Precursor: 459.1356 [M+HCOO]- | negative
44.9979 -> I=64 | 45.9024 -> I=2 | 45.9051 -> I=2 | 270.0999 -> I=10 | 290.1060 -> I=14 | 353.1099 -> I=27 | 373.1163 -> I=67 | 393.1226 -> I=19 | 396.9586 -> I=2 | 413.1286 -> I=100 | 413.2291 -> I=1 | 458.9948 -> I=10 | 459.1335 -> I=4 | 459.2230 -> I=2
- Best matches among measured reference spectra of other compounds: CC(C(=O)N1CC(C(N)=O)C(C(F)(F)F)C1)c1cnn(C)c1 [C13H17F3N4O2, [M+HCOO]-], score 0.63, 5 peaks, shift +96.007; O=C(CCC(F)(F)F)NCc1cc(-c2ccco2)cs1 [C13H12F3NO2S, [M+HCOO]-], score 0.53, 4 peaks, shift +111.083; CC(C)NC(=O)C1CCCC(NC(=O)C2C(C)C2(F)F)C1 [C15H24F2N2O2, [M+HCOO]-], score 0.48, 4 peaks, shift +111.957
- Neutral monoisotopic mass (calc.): 414.1378
- Give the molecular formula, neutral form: C17H20F6N2O3
- Peak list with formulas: 413.1286 C17H19F6N2O3-; 393.1226 C17H18F5N2O3-; 373.1163 C17H17F4N2O3-; 353.1099 C15H15F6N2O-
- Write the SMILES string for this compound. O=C(NCC1CCCCN1)c1cc(OCC(F)(F)F)ccc1OCC(F)(F)F
- Putative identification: flecainide
- Which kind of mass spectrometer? Orbitrap ID-X
- Energy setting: 15% (normalized)
